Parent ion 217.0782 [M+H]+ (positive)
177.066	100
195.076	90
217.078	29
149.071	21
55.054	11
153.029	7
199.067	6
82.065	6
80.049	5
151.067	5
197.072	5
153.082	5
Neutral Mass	216.0710
Candidate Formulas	C9H10F2N2O2 (-0.5 ppm), C10H14FO2P (-2.9 ppm), C11H14ClFO (-3.7 ppm); 6 CHNOPSFCl formulas within 5 ppm
Formula	C9H10F2N2O2
Rdbe	5
Groups	carboxylic acid; imidazole
Smiles	O=C(O)c1c(C(F)F)nc2n1CCCC2
Instrument	Orbitrap ID-X
Collision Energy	NCE 45%
